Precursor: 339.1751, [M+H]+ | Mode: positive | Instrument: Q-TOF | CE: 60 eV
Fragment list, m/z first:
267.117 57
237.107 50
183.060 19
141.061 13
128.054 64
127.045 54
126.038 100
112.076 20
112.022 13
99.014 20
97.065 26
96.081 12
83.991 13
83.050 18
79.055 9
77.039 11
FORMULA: C17H26N2O3S
NAME: 3-ethoxy-7-(2-propyl-1,3-thiazole-5-carbonyl)-7-azaspiro[3.5]nonan-1-ol
SMILES: c1(C(=O)N2CCC3(CC2)C(O)CC3OCC)cnc(CCC)s1
